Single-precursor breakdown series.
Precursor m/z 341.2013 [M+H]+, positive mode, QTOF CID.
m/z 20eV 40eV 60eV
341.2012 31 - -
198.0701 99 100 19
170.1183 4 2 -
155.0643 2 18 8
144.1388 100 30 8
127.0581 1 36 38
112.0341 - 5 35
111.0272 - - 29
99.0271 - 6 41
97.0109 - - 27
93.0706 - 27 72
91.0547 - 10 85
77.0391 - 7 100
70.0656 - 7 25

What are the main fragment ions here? 198.0701 C8H12N3OS+; 155.0643 C7H11N2S+; 144.1388 C8H18NO+; 93.0706 C7H9+; 70.0656 C4H8N+. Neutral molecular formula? C16H28N4O2S. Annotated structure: CC(C)COC1CCN(C(=O)NCc2nnc(C(C)(C)C)s2)C1.
